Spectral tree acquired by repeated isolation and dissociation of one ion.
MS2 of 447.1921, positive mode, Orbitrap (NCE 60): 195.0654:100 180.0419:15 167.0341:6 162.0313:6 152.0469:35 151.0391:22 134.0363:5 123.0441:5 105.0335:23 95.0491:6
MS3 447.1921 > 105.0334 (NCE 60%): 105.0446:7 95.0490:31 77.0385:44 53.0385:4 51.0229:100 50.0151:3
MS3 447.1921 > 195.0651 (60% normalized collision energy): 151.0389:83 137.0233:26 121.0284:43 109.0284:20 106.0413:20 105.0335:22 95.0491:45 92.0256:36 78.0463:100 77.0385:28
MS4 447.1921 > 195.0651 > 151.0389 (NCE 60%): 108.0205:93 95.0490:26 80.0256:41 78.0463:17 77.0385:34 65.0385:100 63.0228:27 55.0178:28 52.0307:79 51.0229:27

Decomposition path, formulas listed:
C26H27N2O5+ -(C19H22N2O4)-> C7H5O+
C26H27N2O5+ -(C16H16N2O)-> C10H11O4+ -(C2H4O)-> C8H7O3+
Question: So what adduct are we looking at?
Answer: [M+H]+
Question: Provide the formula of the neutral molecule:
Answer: C26H26N2O5
Question: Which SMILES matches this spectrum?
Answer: c1(OC)c(C(=O)Nc2ccc3c(c2)CN(C(=O)c2ccccc2)CC3)ccc(OC)c1OC
